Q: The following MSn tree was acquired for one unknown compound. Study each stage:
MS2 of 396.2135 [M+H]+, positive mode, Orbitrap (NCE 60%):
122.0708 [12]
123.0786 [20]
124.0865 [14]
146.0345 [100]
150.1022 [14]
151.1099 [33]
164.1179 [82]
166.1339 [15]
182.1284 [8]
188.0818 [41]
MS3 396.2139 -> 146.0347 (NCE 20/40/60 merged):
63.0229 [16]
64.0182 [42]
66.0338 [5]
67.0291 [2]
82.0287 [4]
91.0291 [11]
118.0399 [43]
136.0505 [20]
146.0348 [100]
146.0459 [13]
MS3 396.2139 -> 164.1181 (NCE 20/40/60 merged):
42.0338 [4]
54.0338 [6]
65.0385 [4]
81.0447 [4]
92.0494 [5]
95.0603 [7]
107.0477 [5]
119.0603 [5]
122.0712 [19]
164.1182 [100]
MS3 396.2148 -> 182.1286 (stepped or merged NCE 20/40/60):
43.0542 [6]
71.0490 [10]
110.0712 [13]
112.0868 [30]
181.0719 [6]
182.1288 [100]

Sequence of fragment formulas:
C20H26N7O2+ -(C13H22N4O)-> C7H4N3O+
C20H26N7O2+ -(C11H12N4O2)-> C9H14N3+
C20H26N7O2+ -(C11H10N4O)-> C9H16N3O+
Formula: C20H25N7O2
Smiles: Cc1cc(N2CCCC(NC(=O)c3cnc4c(cnn4C(C)C)c3)C2=O)n(C)n1
